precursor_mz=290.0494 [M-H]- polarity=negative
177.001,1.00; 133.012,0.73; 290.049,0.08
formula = C14H13NO4S
fragments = 133.012 C8H5S-
smiles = O=C(O)C1COCCN1C(=O)c1ccc2sccc2c1
name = 4-(1-benzothiophene-5-carbonyl)morpholine-3-carboxylic acid
instrument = Bruker timsTOF Pro 2
collision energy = 20/40/60 eV combined
ccs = 168.9
